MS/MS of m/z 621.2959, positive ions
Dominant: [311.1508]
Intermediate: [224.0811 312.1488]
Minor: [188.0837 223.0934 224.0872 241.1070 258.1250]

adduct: [2M+H]+
neutral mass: 310.1430
formula: C17H18N4O2
smiles: N#CCCn1ncc(C(=O)NC2CC(O)C2)c1-c1ccccc1
instrument: Bruker timsTOF Pro 2
collision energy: 40 eV
ccs: 241.5
